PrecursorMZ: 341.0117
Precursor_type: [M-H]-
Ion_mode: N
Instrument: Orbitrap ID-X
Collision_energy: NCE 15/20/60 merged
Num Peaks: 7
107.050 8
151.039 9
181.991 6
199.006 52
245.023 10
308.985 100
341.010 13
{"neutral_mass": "342.0190", "formula": "C12H11ClN4O4S", "precursor_ion": "C12H10ClN4O4S-", "fragments": "308.985 C11H6ClN4O3S-; 107.050 C7H7O-", "neutral_losses": "CH4O (methanol) to 308.985", "smiles": "COC(=O)c1ccccc1S(=O)(=O)NNc1ccc(Cl)nn1"}
